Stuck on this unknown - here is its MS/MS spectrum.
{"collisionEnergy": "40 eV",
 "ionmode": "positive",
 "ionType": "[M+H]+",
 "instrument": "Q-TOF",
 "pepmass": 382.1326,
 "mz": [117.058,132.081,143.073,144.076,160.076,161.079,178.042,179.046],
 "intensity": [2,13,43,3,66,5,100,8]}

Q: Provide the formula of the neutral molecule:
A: C21H20ClN3O2
Q: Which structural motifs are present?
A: amide; lactam; benzene ring; indole; aryl chloride
Q: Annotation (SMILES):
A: CN1C(=O)CC(C(=O)NCCc2c[nH]c3cc(Cl)ccc23)c2ccccc21
Q: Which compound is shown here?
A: N-[2-(6-chloro-1H-indol-3-yl)ethyl]-1-methyl-2-oxo-1,2,3,4-tetrahydroquinoline-4-carboxamide
